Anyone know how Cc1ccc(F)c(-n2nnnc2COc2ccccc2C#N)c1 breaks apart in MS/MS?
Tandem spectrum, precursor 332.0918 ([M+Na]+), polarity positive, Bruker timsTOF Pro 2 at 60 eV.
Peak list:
83.0302 33
89.0388 13
91.0535 9
107.0982 10
109.0459 100
115.0423 5
116.0502 59
122.0530 3
134.0404 8
135.0474 14
135.0510 14
142.0534 6
163.0672 22
CCS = 257.0
